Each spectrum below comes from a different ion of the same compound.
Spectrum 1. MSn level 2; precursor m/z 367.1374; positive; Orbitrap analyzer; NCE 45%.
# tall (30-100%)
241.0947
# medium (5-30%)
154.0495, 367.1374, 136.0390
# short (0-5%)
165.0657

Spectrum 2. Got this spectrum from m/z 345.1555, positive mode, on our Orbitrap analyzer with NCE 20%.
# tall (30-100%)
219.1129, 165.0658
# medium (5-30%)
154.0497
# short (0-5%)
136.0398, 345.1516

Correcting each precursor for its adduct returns 344.1482 from 367.1374 as [M+Na]+; 344.1482 from 345.1555 as [M+H]+.
State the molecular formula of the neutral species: C17H20N4O4. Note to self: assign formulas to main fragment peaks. from the [M+Na]+ precursor, 241.0947 C12H14N2NaO2+, 165.0657 C8H9N2O2+, 136.0390 C7H6NO2+. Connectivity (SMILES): O=C(c1cccn(C)c1=O)N1CCCC(Oc2nccnc2OC)C1.
